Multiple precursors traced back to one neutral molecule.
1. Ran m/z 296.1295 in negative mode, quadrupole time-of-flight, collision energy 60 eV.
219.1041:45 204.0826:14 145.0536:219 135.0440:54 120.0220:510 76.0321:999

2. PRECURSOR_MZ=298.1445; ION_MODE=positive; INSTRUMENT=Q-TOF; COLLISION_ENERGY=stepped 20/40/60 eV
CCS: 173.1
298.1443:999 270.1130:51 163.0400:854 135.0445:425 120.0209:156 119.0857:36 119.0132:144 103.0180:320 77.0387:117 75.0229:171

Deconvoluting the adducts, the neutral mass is 297.1368 from 296.1295 as [M-H]-; 297.1372 from 298.1445 as [M+H]+.
Formula: C18H19NO3
Fragments: from the [M+H]+ precursor, 163.0400 C9H7O3+, 135.0445 C8H7O2+, 120.0209 C7H4O2+, 103.0180 C7H3O+, 75.0229 C6H3+
Smiles: CCc1cccc(C)c1NC(=O)c1ccc(C(=O)OC)cc1
Name: methyl 4-[(2-ethyl-6-methylphenyl)carbamoyl]benzoate
